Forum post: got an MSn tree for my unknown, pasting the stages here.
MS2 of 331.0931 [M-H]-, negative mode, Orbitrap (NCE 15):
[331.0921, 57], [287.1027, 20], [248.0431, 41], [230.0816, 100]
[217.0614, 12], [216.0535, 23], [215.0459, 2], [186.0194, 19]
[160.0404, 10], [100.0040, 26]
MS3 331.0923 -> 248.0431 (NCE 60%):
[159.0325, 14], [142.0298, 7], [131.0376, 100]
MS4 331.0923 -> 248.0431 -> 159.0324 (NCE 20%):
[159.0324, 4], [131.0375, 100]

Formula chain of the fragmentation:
C16H15N2O6- -(C5H7O)-> C11H8N2O5- -(C2H3NO3)-> C9H5NO2-
FORMULA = C16H16N2O6
CLASS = Carboxylic acids and derivatives / Amino acids, peptides, and analogues
SMILES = O=C(O)CNC(=O)c1c(O)c2ccccc2n(OCC2CC2)c1=O
NAME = Desidustat
